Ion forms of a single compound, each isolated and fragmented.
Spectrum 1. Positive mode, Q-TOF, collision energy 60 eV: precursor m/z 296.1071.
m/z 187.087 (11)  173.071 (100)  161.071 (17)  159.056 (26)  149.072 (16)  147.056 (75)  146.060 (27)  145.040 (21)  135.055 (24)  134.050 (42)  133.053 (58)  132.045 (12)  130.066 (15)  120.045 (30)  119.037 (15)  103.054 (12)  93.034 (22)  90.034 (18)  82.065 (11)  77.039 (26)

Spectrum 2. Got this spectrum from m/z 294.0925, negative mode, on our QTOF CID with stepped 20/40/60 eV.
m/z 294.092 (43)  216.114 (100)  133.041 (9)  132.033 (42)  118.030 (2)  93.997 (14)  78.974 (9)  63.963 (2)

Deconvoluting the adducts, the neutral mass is 295.0998 from 296.1071 as [M+H]+, 295.0998 from 294.0925 as [M-H]-.
Question: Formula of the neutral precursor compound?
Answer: C13H17N3O3S
Question: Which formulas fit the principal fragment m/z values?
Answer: from the [M-H]- precursor, 216.114 C12H14N3O-; 133.041 C7H5N2O-; 132.033 C7H4N2O-; 93.997 CH4NO2S-; 78.974 HNO2S-
Question: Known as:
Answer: N-[1-(1,3-benzoxazol-2-yl)piperidin-3-yl]methanesulfonamide
Question: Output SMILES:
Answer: CS(=O)(=O)NC1CCCN(c2nc3ccccc3o2)C1
